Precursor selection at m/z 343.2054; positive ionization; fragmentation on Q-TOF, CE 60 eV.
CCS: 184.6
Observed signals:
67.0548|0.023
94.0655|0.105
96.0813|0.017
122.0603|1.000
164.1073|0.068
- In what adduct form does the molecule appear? [M+H]+
- Suggest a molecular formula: C17H30N2O3S
- Compound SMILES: CCC(CC)(CNC(=O)c1cc(C)n(C(C)C)c1C)S(C)(=O)=O
